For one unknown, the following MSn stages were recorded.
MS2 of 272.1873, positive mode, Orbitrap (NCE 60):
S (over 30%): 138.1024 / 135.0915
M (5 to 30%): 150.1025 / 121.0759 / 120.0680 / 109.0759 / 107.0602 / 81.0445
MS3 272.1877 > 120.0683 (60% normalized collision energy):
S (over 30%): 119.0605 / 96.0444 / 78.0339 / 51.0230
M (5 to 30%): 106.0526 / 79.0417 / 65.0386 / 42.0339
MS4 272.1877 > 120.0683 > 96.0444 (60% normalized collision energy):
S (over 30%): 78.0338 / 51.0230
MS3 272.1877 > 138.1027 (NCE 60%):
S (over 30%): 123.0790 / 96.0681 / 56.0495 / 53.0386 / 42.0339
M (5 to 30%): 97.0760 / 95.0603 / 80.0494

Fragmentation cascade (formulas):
C15H22N5+ -(C8H14N3)-> C7H8N2+
C15H22N5+ -(C8H10N2)-> C7H12N3+
ADDUCT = [M+H]+
FORMULA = C15H21N5
SMILES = CCc1cc(N2CCC(c3ncc[nH]3)CC2)nc(C)n1
